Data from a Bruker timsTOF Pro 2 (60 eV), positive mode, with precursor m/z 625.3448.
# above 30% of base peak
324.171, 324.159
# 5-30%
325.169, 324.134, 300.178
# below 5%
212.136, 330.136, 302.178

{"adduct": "[2M+Na]+", "formula": "C17H23N3O2"}
